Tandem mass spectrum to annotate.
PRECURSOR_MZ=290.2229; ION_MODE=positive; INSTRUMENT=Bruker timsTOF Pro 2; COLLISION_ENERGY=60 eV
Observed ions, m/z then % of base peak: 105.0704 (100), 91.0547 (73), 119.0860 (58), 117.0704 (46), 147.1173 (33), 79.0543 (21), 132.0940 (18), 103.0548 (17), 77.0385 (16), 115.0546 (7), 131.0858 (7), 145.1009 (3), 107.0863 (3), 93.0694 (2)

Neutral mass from [M+H]+: 290.2229 - 1.0073 = 289.2156 Da.
Even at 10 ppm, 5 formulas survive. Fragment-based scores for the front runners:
C17H27N3O +0.7 ppm, 99%
C14H28FN3O2 -3.2 ppm, 6%
C15H32NO2P -5.0 ppm, 4%
C16H32ClNO -5.6 ppm, 0%
C10H24FN9 +6.1 ppm, 20%
C17H27N3O (+0.7 ppm, RDBE 6) gives the best fit to the product ions.
Reading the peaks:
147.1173 C11H15+, loss of C6H13N3O
132.0940 C10H12+, loss of C7H16N3O
119.0860 C9H11+, loss of C8H17N3O
117.0704 C9H9+, loss of C8H19N3O
105.0704 C8H9+, loss of C9H19N3O
103.0548 C8H7+, loss of C9H21N3O
91.0547 C7H7+, loss of C10H21N3O; benzyl/tropylium
79.0543 C6H7+, loss of C11H21N3O
77.0385 C6H5+, loss of C11H23N3O; phenyl
So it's CC(C)c1ccc(CCN2CCCN(C(N)=O)CC2)cc1, which fits C17H27N3O.
